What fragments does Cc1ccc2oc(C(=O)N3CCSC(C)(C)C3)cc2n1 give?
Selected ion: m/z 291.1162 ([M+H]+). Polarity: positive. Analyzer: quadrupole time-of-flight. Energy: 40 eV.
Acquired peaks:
Minor, <5%	79.0546	87.0267	104.0504	133.0532	148.0770	161.0839	166.0326	174.0911	194.0272	203.0830
Moderate, 5-30%	106.0658	130.0692	147.0686	160.0399	176.1077	189.0674
Major, >30%	134.0609	162.0558	291.1165
Collision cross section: 172.2
